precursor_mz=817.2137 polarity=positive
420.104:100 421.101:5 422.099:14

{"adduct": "[2M+Na]+", "neutral_mass": "397.1130", "formula": "C17H23N3O4S2", "groups": "amide; lactam; sulfonamide; thioether; benzene ring", "smiles": "O=C(CN1CSCC1=O)Nc1ccc(S(=O)(=O)N2CCCCCC2)cc1", "instrument": "Bruker timsTOF Pro 2", "collision_energy": "40 eV", "ccs": "286.4"}
